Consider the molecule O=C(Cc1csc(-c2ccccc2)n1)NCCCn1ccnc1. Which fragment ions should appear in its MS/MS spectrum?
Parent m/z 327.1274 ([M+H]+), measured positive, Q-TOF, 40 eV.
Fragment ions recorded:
115.0545 (2), 135.0611 (12), 150.0781 (4, C8H10N2O+), 162.0785 (8), 174.0381 (100, C10H8NS+), 176.0366 (6), 201.0490 (23, C11H9N2S+), 202.0329 (33, C11H8NOS+), 204.0304 (2), 231.0592 (5, C12H11N2OS+), 259.0909 (11, C14H15N2OS+)
